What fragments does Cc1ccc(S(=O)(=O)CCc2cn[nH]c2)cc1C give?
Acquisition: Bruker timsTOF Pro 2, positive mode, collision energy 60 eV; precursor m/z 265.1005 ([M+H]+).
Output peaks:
# Peak m/z	Intensity	Ion
68.051	70
69.046	43	C3H5N2+
78.034	35	C5H4N+
80.050	53	C5H6N+
91.056	26
93.045	21	C5H5N2+
95.061	1000	C5H7N2+
